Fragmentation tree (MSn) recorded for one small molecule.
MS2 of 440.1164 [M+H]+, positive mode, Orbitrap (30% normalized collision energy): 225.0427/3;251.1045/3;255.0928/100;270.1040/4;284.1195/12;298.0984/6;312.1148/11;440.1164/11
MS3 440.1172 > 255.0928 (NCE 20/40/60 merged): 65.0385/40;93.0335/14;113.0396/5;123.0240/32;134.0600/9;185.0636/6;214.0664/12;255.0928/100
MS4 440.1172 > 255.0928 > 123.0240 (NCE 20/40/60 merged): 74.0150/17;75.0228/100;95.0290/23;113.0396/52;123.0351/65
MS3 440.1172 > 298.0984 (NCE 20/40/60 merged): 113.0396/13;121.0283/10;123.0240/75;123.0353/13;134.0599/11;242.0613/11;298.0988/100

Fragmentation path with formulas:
C23H20ClFN3O3+ -(C8H8ClNO2)-> C15H12FN2O+ -(C8H8N2)-> C7H4FO+
C23H20ClFN3O3+ -(C7H7ClO)-> C16H13FN3O2+
Question: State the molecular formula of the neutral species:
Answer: C23H19ClFN3O3
Question: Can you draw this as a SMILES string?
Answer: Clc1ccccc1OCC(=O)NN=C(C)c1ccc(NC(=O)c2cccc(F)c2)cc1
